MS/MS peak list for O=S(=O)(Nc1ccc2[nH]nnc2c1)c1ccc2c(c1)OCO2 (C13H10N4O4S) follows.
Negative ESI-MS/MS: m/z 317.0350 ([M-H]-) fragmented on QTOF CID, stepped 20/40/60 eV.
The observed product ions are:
mz[317.0354]=100 C13H9N4O4S- / mz[184.9920]=66 C7H5O4S- / mz[288.0217]=37 / mz[121.0299]=25 C7H5O2- / mz[91.0191]=17 C6H3O-
